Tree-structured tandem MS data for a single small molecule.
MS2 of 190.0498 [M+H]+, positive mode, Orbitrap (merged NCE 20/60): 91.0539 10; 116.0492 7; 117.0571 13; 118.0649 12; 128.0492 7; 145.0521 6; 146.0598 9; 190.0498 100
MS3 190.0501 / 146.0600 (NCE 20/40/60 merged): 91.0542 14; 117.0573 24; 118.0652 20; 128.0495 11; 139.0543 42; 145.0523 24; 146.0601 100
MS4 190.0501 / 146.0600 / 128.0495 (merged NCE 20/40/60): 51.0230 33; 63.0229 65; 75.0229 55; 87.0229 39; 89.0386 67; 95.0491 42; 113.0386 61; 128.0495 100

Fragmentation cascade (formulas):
C10H8NO3+, minus CO2 gives C9H8NO+, minus H2O gives C9H6N+
Based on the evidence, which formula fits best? C10H7NO3. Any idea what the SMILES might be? O=C(O)c1ccc(O)c2ncccc12.
